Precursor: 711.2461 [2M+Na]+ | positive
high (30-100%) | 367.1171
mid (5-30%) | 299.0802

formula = C20H16N4O2
groups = amide; benzene ring; pyrazole
smiles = O=C(Nc1ccccc1Cn1cccn1)c1cc(-c2ccccc2)on1
instrument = Bruker timsTOF Pro 2
collision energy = stepped 20/40/60 eV
ccs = 272.1
